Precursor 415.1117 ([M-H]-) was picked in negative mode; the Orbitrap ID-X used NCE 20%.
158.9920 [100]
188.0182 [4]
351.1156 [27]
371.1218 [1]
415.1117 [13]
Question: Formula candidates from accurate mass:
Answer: C15H26ClFN2O6S (+1.4 ppm), C17H31ClFO2PS2 (+3.4 ppm), C21H21FN2O4S (-3.9 ppm), C11H24F3N2O9P (+4.4 ppm), C13H23ClF2N6O3S (-4.6 ppm); 106 CHNOPSFCl formulas within 5 ppm
Question: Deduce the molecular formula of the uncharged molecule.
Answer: C21H21FN2O4S
Question: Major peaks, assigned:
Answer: 188.0182 C7H7FNO2S-, 158.9920 C6H4FO2S-
Question: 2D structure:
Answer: CN(C1CCc2c(CC(=O)O)c3ccccc3n2C1)S(=O)(=O)c1ccc(F)cc1
